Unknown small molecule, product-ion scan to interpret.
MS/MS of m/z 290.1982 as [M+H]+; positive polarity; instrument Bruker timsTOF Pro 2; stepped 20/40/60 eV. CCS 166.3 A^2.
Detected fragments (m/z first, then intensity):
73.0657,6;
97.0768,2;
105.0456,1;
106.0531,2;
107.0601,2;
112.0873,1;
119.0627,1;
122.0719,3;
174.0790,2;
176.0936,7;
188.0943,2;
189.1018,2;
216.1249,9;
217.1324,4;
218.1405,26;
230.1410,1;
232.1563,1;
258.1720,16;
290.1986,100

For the [M+H]+ case the neutral comes to 290.1982 - 1.0073 = 289.1909 Da.
Exam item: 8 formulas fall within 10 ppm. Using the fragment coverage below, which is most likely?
C15H23N5O +2.3 ppm, 100%
C13H28N3O2P -3.4 ppm, 87%
C14H27NO5 +6.9 ppm, 88%
Under C15H23N5O, m/z 174.0790 reads as C8H8N5+; under C14H27NO5 it has no valid formula.
Given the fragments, C15H23N5O is the most plausible formula (+2.3 ppm; RDBE 7).
Major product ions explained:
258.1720 C14H20N5+, loss of methanol (CH4O)
218.1405 C11H16N5+, loss of C4H8O
216.1249 C11H14N5+, loss of C4H10O
176.0936 C8H10N5+, loss of C7H14O
73.0657 C4H9O+, loss of C11H15N5
Putative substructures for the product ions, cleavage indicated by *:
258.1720 *C(C)Cn1c(-c2cccn2C)nnc1N1CCCC1
218.1405 *n1c(-c2cccn2C)nnc1N1CCCC1
216.1249 *n1c(-c2cccn2C)nnc1N1CCCC1
73.0657 *CC(C)OC
These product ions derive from c1(-c2nnc(N3CCCC3)n2CC(C)OC)cccn1C, molecular formula C15H23N5O.
